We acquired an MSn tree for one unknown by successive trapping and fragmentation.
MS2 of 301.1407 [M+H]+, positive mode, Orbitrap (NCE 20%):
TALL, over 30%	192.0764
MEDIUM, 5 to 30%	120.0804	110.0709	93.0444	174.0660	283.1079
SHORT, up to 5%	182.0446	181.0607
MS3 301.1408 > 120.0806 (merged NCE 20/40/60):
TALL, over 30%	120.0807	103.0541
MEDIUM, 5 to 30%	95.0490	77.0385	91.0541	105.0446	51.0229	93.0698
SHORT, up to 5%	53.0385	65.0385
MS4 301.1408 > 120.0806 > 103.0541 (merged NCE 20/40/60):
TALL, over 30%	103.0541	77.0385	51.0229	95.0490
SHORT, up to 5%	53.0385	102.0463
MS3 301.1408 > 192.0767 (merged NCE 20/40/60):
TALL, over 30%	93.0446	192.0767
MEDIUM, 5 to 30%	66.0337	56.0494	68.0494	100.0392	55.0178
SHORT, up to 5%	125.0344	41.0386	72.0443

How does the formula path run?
C14H17N6O2+ -(C5H7N3)-> C9H10N3O2+
1. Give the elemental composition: C14H16N6O2
2. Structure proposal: O=C(CCC(=O)NN=Cc1ccc[nH]1)NN=Cc1ccc[nH]1
